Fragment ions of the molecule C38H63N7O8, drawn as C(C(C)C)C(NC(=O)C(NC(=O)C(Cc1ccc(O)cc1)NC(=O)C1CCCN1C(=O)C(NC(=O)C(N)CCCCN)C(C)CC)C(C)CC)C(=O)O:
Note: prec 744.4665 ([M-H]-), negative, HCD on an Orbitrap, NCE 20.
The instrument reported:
130.0863 : 3
258.1119 : 2
354.2489 : 12
503.2856 : 7
744.4642 : 100
